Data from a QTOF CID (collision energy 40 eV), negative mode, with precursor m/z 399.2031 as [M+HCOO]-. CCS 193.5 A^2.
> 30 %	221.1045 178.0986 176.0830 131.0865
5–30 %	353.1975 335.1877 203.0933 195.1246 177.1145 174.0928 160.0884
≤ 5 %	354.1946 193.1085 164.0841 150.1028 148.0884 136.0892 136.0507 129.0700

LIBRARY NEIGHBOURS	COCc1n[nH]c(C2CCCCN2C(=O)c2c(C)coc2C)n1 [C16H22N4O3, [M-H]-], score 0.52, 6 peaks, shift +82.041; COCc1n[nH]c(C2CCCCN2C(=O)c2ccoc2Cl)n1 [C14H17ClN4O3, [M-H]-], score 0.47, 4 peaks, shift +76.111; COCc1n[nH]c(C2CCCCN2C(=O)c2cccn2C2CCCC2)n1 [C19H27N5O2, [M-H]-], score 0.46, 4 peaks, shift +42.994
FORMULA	C20H26N4O2
PRECURSOR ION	C21H27N4O4-
FRAGMENTS	221.1045 C10H13N4O2-; 178.0986 C9H12N3O-; 177.1145 C9H13N4-; 176.0830 C9H10N3O-; 131.0865 C10H11-
SMILES	Cc1ccc(C=CCC(=O)NCC2CC(c3nnc(C)[nH]3)CC2O)cc1
